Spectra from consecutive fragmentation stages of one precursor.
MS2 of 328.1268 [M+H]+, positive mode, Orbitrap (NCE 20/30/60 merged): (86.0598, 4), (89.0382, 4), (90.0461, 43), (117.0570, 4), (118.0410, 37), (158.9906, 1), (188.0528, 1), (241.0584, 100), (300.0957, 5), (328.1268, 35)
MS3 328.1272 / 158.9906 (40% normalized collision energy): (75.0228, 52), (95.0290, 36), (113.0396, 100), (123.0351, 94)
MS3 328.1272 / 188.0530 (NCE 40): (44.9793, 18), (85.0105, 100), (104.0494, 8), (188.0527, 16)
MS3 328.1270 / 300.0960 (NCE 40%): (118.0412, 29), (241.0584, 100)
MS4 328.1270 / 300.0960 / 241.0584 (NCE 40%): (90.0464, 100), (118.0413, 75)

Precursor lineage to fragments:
C15H17F3N3O2+, minus C2H4 gives C13H13F3N3O2+, minus C2H5NO gives C11H8F3N2O+
formula: C15H16F3N3O2
smiles: FC(F)(F)Cc1noc(-c2cccc(CNC3CCOC3)c2)n1
